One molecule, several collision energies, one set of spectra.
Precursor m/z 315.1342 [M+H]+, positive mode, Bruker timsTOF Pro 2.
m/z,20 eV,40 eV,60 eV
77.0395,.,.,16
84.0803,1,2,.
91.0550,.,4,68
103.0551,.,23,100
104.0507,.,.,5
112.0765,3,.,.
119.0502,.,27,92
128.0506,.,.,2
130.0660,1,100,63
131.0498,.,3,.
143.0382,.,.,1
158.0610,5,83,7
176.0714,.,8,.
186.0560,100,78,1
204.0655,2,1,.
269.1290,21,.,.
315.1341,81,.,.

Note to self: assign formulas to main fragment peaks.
269.1290 C16H17N2O2+, 186.0560 C11H8NO2+, 158.0610 C10H8NO+, 130.0660 C9H8N+, 91.0550 C7H7+, 77.0395 C6H5+
So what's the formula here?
C17H18N2O4
Best-matching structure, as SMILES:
Cc1ccc(-c2ocnc2C(=O)N2CCC(C)(C(=O)O)C2)cc1
